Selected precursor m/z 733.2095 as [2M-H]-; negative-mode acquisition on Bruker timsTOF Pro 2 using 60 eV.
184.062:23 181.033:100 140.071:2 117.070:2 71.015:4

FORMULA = C17H21NO6S
FRAGMENTS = 184.062 C8H10NO4-, 181.033 C9H9O2S-, 71.015 C3H3O2-
SMILES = C(CC(=O)N1CCOCC1C(=O)O)S(=O)(=O)c1ccc2c(c1)CCC2
